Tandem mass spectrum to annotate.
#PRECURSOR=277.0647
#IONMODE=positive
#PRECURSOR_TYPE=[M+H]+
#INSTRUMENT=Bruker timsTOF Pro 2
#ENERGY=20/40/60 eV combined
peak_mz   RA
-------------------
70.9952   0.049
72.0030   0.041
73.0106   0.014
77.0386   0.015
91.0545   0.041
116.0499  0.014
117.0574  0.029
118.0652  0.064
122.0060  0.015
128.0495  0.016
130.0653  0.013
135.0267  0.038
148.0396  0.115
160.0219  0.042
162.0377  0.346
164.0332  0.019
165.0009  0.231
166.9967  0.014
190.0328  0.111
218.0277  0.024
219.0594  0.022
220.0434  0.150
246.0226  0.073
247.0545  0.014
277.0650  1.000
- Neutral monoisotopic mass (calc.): 276.0569
- Can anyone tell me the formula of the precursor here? C13H13N2O3S+
- Top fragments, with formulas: 220.0434 C11H10NO2S+, 190.0328 C10H8NOS+, 162.0377 C9H8NS+
- Any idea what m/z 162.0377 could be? C9H8NS+
- Going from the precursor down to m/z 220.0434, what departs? C2H3NO
- What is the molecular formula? C13H12N2O3S
- Degrees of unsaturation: 9
- Detected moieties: amide; benzene ring; thiazole
- Please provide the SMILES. CNC(=O)c1sc(-c2ccc3c(c2)OCO3)nc1C
